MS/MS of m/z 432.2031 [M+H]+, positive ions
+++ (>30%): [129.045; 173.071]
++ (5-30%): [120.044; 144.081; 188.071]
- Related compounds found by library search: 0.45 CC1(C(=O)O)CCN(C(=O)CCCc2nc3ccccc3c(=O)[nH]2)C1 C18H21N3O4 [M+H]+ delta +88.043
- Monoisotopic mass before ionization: 431.1957
- Elemental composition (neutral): C24H25N5O3
- Anyone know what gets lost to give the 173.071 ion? C14H17N3O2
- What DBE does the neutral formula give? 15
- Enter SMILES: CC(NC(=O)C(C)n1cnc2ccccc2c1=O)C(=O)NCCc1c[nH]c2ccccc12
- Assigned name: (2S)-N-[2-(1H-indol-3-yl)ethyl]-2-[2-(4-oxoquinazolin-3-yl)propanoylamino]propanamide
- MS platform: Orbitrap ID-X
- Which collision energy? NCE 60
